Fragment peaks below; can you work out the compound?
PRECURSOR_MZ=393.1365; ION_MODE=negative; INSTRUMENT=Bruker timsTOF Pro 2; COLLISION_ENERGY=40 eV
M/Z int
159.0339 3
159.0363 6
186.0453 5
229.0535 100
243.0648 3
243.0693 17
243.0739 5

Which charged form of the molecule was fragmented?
[M-H]-
What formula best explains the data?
C21H19FN4O3
Structure, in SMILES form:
c1ccccc1COCC(O)Cn1cnc2c(cnn2-c2ccc(F)cc2)c1=O
What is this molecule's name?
5-[3-(benzyloxy)-2-hydroxypropyl]-1-(4-fluorophenyl)-1H,4H,5H-pyrazolo[3,4-d]pyrimidin-4-one
